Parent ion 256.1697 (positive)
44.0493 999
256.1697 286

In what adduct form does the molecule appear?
[M+H]+
Neutral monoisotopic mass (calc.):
255.1623
Determine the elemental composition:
C17H21NO
Instrument:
Orbitrap ID-X
Collision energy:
20% (normalized)
